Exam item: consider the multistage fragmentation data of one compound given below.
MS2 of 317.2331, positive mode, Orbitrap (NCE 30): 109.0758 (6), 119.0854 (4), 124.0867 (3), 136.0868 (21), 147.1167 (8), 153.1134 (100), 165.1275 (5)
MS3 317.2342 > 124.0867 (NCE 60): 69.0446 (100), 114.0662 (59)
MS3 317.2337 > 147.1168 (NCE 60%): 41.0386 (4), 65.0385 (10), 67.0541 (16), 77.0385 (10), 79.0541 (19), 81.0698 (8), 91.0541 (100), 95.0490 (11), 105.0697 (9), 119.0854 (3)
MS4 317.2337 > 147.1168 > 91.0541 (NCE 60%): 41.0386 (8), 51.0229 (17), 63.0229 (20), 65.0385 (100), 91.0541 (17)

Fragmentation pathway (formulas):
C18H29N4O+ -(C12H19NO)-> C6H10N3+
C18H29N4O+ -(C7H14N4O)-> C11H15+ -(C4H8)-> C7H7+
{"adduct": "[M+H]+", "formula": "C18H28N4O", "smiles": "Cn1nc(C2CC2)nc1CNC1(CO)C2CC3CC(C2)CC1C3"}
